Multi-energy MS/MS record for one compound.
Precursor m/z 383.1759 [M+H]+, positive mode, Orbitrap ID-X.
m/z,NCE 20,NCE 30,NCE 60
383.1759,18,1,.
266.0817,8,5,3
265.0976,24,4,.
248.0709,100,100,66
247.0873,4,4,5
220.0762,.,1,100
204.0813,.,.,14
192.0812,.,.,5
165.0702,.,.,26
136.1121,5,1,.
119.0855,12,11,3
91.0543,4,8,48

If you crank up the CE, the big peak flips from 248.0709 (C16H10NO2+) to 220.0762 (C15H10NO+).
1. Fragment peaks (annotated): 265.0976 C16H13N2O2+; 248.0709 C16H10NO2+; 220.0762 C15H10NO+; 204.0813 C15H10N+; 119.0855 C9H11+; 91.0543 C7H7+
2. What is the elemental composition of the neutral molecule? C25H22N2O2
3. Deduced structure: CCC(NC(=O)c1c(O)c(-c2ccccc2)nc2ccccc12)c1ccccc1
